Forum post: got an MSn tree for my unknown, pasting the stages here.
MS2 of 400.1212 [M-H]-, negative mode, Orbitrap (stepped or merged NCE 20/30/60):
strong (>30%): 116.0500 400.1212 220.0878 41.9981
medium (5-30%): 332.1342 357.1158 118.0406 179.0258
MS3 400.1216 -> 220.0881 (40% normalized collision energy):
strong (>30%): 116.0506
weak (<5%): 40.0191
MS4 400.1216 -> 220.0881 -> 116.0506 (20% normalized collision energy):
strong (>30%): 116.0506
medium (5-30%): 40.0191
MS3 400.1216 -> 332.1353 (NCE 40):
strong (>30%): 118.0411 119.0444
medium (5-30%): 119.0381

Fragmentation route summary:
C22H15FN5O2- -(C8H5FN2O2)-> C14H10N3-
FORMULA	C22H16FN5O2
SMILES	NC(=O)c1cc(NC(=O)c2cn(-c3ccccc3)nc2-c2ccncc2)ccc1F
